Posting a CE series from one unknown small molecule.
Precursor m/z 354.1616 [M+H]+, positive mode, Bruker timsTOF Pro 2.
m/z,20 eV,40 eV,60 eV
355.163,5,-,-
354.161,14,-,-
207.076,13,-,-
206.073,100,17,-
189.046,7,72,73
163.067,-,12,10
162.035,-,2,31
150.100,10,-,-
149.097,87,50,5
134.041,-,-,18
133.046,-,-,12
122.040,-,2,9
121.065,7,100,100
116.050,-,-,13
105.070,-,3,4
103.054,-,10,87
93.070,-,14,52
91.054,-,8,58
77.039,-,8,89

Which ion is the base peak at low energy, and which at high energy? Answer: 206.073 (C10H9FN3O+) and 121.065 (C8H9O+), respectively.
Neutral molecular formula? C20H20FN3O2
Structure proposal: c1(C(C)NC(=O)c2c[nH]nc2-c2ccccc2F)cccc(OCC)c1
What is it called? N-[1-(3-ethoxyphenyl)ethyl]-3-(2-fluorophenyl)-1H-pyrazole-4-carboxamide
